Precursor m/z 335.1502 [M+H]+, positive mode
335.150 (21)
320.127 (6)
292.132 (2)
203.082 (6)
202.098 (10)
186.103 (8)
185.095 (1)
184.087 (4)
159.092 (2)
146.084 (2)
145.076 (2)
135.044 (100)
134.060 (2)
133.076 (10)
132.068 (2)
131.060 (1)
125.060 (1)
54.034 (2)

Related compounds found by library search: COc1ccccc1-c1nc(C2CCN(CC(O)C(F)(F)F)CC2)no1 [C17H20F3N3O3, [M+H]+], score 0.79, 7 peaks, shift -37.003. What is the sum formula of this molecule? C19H18N4O2. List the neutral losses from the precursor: CH3 (a methyl radical) to 320.127. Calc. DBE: 13. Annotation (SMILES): COc1ccc(-c2nc(CCn3c(C)nc4ccccc43)no2)cc1. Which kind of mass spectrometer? Orbitrap ID-X. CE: NCE 45%.
